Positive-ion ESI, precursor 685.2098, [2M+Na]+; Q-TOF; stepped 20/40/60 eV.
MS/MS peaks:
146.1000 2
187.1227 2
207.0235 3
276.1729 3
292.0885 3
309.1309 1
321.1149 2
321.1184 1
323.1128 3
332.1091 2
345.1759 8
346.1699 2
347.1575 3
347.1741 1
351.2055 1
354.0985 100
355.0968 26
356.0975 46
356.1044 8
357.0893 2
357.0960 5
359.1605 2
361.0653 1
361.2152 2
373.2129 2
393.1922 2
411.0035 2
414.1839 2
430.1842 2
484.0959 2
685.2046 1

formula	C17H18ClN3O2
groups	amide, benzene ring, pyridine, pyrrolidine, aryl chloride
smiles	CN(C)C(=O)C1CCCN1C(=O)c1ccc(Cl)c2ncccc12
